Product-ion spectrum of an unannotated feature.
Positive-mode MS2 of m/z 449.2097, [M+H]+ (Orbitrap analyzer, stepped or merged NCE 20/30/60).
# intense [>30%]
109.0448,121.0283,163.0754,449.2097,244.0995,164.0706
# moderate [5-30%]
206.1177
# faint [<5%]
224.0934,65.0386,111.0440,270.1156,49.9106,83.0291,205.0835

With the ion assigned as [M+H]+, the free molecule has mass 449.2097 - 1.0073 = 448.2024.
formula_candidates=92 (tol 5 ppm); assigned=C24H25FN6O2; error=+0.3 ppm; rdbe=15
Can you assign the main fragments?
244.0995 C12H11FN5+, loss of C12H15NO2
224.0934 C12H10N5+, loss of C12H16FNO2
206.1177 C12H16NO2+, loss of C12H10FN5
164.0706 C9H10NO2+, loss of C15H16FN5
163.0754 C10H11O2+, loss of C14H15FN6
121.0283 C7H5O2+, loss of C17H21FN6
109.0448 C7H6F+, loss of C17H20N6O2; fluorobenzyl
For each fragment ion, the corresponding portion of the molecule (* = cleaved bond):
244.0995 *n1ncc2c(NCc3ccc(F)cc3)ncnc21
224.0934 *c1ccc(CNc2ncnc3c2cnn3*)cc1
206.1177 *CCNC(=O)c1ccc(OC(C)C)cc1
163.0754 *C(=O)c1ccc(OC(C)C)cc1
It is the C24H25FN6O2 compound drawn as CC(C)Oc1ccc(C(=O)NCCn2ncc3c(NCc4ccc(F)cc4)ncnc32)cc1.
